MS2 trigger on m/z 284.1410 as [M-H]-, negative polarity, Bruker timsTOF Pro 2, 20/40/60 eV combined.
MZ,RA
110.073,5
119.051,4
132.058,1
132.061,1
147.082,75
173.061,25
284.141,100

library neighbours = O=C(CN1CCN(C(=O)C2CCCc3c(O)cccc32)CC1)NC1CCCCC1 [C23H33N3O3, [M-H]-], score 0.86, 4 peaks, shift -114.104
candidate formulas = C10H25Cl2N5 (-1.5 ppm), C7H21FN7O2P (+1.5 ppm), C16H19N3O2 (+1.9 ppm), C15H24ClNO2 (-4.5 ppm), C8H24ClN7S (-6.9 ppm); 21 CHNOPSFCl formulas within 10 ppm
formula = C16H19N3O2
fragments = 173.061 C11H9O2-; 147.082 C10H11O-; 119.051 C8H7O-; 110.073 C5H8N3-
smiles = Cc1n[nH]c(C)c1NC(=O)CC1CCOc2ccccc21
